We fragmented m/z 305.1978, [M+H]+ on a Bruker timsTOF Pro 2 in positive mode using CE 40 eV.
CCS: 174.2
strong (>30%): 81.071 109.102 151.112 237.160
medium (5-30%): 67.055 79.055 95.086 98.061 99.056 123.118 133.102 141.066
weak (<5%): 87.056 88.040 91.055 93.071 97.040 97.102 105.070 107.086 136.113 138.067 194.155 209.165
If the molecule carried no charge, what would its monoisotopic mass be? 304.1899. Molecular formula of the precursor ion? C16H25N4O2+. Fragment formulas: 237.160 C13H21N2O2+; 151.112 C10H15O+; 141.066 C6H9N2O2+; 123.118 C9H15+; 109.102 C8H13+; 98.061 C5H8NO+; 81.071 C6H9+; 67.055 C5H7+. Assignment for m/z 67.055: C5H7+. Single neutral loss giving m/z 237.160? C3H4N2. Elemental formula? C16H24N4O2. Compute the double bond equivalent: 7. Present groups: imide; urea; pyrazole. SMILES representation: O=C1NCC(C2CCCCCC2)C(=O)N1CCn1cccn1. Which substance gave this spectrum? 5-cycloheptyl-3-[2-(1H-pyrazol-1-yl)ethyl]-1,3-diazinane-2,4-dione.
